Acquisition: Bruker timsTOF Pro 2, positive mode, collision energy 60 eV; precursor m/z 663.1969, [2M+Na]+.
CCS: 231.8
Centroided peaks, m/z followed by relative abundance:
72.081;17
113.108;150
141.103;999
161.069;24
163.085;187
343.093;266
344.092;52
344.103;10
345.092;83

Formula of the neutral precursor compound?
C15H17ClN4O2
What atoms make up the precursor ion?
C30H34Cl2N8NaO4+
For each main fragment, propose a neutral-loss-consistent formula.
163.085 C7H12N2NaO+; 141.103 C7H13N2O+; 113.108 C6H13N2+
Give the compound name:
3-({[3-(3-chlorophenyl)-1,2,4-oxadiazol-5-yl]methyl}(methyl)amino)-1-methylpyrrolidin-2-one
SMILES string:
CN1CCC(N(C)Cc2nc(-c3cccc(Cl)c3)no2)C1=O
